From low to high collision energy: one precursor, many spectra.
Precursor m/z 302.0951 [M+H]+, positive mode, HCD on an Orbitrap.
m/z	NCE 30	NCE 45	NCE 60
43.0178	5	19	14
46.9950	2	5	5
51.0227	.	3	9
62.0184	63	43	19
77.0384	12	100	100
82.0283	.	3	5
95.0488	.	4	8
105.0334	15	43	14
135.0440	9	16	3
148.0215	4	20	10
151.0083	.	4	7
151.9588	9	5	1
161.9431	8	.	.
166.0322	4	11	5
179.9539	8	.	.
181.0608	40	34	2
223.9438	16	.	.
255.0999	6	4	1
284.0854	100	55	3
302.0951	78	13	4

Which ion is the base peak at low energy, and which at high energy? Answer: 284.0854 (C15H14N3OS+) and 77.0384 (C6H5+), respectively.
1. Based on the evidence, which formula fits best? C15H15N3O2S
2. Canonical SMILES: c12cc(C(=O)Nc3ccccc3SC)nnc1CCOC2
